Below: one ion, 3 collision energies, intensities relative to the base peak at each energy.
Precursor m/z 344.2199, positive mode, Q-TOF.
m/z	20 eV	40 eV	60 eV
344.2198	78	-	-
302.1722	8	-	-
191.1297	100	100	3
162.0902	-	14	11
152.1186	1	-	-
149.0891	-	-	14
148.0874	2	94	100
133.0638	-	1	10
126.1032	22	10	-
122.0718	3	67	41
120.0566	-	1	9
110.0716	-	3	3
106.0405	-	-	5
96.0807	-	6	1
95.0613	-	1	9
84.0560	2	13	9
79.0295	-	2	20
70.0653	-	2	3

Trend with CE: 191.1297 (C10H15N4+) dominant early, 148.0874 (C8H10N3+) dominant late.
By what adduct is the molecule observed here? [M+H]+. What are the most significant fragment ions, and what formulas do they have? 191.1297 C10H15N4+, 148.0874 C8H10N3+, 126.1032 C6H12N3+, 122.0718 C6H8N3+, 84.0560 C3H6N3+, 79.0295 C4H3N2+. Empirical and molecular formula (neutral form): C17H25N7O. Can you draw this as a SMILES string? CC(C(=O)Nc1ccnn1C(C)C)N1CCN(c2cnccn2)CC1. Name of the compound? N-[1-(propan-2-yl)-1H-pyrazol-5-yl]-2-[4-(pyrazin-2-yl)piperazin-1-yl]propanamide.
